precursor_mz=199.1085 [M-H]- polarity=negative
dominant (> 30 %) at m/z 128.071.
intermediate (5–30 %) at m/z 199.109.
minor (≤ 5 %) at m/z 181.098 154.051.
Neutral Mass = 200.1161
Formula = C9H16N2O3
Fragments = 128.071 C6H10NO2-
Smiles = O=C(O)C1(NC(=O)NCC)CCCC1
Name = 1-[(ethylcarbamoyl)amino]cyclopentane-1-carboxylic acid
Instrument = Orbitrap ID-X
Collision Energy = stepped or merged NCE 15/20/60
